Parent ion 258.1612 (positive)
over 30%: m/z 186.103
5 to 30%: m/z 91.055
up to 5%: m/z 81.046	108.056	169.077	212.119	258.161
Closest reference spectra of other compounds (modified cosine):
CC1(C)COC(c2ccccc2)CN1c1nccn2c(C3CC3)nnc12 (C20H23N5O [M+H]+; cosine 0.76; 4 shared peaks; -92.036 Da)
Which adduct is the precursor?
[M+H]+
Uncharged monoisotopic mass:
257.1528
Formula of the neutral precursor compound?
C15H19N3O
Which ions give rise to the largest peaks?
186.103 C11H12N3+; 169.077 C11H9N2+; 91.055 C7H7+
Annotated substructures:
alcohol; benzene ring; pyrimidine
Report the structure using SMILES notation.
CC(CCO)Nc1ccnc(Cc2ccccc2)n1
Instrument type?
Bruker timsTOF Pro 2
CE:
40 eV
